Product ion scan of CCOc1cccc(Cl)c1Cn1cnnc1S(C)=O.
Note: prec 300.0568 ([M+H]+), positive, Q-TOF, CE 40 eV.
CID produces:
77.039 (21) (C6H5+)
79.054 (9)
89.039 (12) (C7H5+)
91.055 (4) (C7H7+)
99.001 (4)
103.055 (11) (C8H7+)
105.070 (63) (C8H9+)
113.015 (7) (C6H6Cl+)
115.055 (4) (C9H7+)
116.062 (11) (C9H8+)
125.016 (100) (C7H6Cl+)
133.066 (23) (C9H9O+)
134.073 (36)
139.031 (3) (C8H8Cl+)
141.011 (89) (C7H6ClO+)
141.047 (22) (C8H10Cl+)
151.032 (9)
169.042 (66)
CCS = 241.2
